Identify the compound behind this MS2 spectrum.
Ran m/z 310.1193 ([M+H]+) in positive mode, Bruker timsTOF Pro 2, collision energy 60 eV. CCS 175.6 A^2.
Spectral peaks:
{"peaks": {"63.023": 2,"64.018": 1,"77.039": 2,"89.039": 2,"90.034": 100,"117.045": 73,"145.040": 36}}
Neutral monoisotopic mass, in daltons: 309.1113. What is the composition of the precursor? C17H16N3O3+. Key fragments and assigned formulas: 145.040 C8H5N2O+; 117.045 C7H5N2+; 90.034 C6H4N+. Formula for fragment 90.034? C6H4N+. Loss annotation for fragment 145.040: C9H11NO2. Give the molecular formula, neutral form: C17H15N3O3. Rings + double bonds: 12. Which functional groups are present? carboxylic acid, amide, benzene ring, pyrazole. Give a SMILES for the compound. O=C(O)CCc1ccc(NC(=O)c2cccc3cn[nH]c23)cc1.
